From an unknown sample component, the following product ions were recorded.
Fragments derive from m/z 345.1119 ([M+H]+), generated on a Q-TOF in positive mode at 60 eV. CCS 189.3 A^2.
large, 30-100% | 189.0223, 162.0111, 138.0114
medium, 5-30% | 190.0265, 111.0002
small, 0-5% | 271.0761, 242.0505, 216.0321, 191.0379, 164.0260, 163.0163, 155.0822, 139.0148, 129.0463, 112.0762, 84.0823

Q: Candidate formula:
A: C17H17ClN4O2
Q: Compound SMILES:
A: CN1CC(NC(=O)c2ccnc(-c3ccc(Cl)cc3)n2)CCC1=O
Q: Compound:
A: 2-(4-chlorophenyl)-N-(1-methyl-6-oxopiperidin-3-yl)pyrimidine-4-carboxamide
